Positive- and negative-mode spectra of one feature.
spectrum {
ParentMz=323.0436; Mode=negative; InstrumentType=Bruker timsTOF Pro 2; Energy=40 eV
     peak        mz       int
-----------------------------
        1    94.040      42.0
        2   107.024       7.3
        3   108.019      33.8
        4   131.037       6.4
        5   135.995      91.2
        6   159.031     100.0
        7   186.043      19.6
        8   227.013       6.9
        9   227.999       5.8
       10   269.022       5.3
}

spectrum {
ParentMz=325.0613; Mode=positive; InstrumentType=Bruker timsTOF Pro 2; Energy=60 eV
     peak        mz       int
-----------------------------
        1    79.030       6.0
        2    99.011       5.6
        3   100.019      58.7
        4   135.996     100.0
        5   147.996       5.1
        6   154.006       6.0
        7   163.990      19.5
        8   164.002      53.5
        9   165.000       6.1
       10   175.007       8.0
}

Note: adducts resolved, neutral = 324.0509 from 323.0436 as [M-H]-; 324.0540 from 325.0613 as [M+H]+.
What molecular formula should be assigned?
C15H9ClN6O
Which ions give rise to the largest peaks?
from the [M-H]- precursor, 227.013 C11H4ClN4-, 186.043 C8H4N5O-, 135.995 C7H3ClN-, 108.019 C4H2N3O-, 94.040 C4H4N3-
Elucidated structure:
N#Cc1ccc(C(=O)Nc2cnn(-c3ncccn3)c2)cc1Cl
